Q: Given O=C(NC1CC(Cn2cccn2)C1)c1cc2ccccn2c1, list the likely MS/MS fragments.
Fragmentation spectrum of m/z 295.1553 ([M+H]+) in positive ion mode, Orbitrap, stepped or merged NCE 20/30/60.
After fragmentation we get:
strong (>30%): 144.0442 [C9H6NO+] 116.0492 [C8H6N+]
medium (5-30%): 134.0598 295.1558 [C17H19N4O+] 118.0649 [C8H8N+] 227.1182 [C14H15N2O+]
weak (<5%): 89.0383 135.0916 [C8H11N2+] 67.0540 [C5H7+] 65.0384 [C5H5+]
